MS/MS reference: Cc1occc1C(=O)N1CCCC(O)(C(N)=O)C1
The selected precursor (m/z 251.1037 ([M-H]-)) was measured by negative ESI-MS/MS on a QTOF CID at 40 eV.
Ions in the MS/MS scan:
81.0362 | 17 / 107.0613 | 20 / 108.0453 | 44 / 121.0289 | 14 /
122.0603 | 34 / 125.0711 | 100 / 134.0250 | 46 / 136.0377 | 22 /
140.0724 | 78 / 150.0542 | 22 / 162.0555 | 19 / 163.0630 | 31 /
176.0697 | 16 / 178.0885 | 24 / 191.0585 | 36 / 206.0825 | 23
CCS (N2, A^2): 156.8
